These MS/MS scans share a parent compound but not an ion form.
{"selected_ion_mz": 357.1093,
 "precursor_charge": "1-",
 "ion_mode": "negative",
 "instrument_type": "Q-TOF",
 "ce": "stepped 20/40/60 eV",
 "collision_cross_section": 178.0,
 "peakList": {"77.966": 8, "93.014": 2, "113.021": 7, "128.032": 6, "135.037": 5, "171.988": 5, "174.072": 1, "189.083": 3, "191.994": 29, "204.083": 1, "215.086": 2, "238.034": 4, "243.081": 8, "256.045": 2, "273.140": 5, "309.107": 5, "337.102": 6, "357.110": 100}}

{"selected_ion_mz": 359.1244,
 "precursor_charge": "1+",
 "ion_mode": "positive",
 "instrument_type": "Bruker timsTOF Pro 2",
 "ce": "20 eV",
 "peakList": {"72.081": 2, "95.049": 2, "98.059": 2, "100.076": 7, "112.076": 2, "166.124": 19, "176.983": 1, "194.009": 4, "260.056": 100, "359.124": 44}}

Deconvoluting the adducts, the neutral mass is 358.1166 from 357.1093 as [M-H]-, 358.1171 from 359.1244 as [M+H]+.
Predicted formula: C16H20F2N2O3S. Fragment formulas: from the [M+H]+ precursor, 260.056 C11H12F2NO2S+; 194.009 C6H6F2NO2S+; 100.076 C5H10NO+. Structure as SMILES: O=C(NCC1CC1)C1(NS(=O)(=O)c2cccc(F)c2F)CCCC1. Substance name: N-(cyclopropylmethyl)-1-(2,3-difluorobenzenesulfonamido)cyclopentane-1-carboxamide.
